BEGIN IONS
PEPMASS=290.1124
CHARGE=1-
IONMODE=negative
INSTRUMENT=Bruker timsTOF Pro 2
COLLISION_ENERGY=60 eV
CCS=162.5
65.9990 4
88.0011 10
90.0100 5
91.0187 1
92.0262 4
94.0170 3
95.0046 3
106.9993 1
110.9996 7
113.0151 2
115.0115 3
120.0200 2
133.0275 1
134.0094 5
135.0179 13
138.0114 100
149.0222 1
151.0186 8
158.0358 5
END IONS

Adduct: [M-H]-. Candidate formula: C12H16F3N3O2. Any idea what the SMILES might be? O=C(NCC1CCCCC1O)c1nc[nH]c1C(F)(F)F.
